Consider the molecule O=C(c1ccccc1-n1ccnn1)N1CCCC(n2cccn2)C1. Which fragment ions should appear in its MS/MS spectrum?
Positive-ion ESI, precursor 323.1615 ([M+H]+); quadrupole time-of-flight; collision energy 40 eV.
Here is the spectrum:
81.045 5 C4H5N2+
89.039 8 C7H5+
116.050 100 C8H6N+
130.066 2 C9H8N+
143.061 6
144.045 72 C9H6NO+
146.061 14 C9H8NO+
161.072 3 C9H9N2O+
172.077 2 C11H10NO+
173.072 4
178.098 2 C9H12N3O+
182.061 5
184.077 4 C12H10NO+
185.072 9
199.087 6
199.124 3
210.092 4
227.119 11
